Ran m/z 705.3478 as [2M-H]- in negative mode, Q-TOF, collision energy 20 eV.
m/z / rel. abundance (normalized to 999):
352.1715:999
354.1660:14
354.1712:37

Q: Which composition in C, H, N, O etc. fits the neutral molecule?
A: C17H27N3O3S
Q: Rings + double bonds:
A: 6
